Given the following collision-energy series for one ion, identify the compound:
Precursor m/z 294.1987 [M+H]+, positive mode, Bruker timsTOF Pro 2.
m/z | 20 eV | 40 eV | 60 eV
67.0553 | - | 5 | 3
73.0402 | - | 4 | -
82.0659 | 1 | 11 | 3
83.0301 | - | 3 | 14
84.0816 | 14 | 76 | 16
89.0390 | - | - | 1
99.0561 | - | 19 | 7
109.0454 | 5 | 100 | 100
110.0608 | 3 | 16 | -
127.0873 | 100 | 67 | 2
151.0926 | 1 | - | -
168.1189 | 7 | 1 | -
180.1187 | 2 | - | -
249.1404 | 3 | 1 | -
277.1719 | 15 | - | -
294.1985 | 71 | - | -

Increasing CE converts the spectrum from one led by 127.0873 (C6H11N2O+) to one led by 109.0454 (C7H6F+).
FORMULA: C16H24FN3O
NAME: 4-{[4-(2-fluorophenyl)butan-2-yl]amino}piperidine-1-carboxamide
SMILES: CC(CCc1ccccc1F)NC1CCN(C(N)=O)CC1
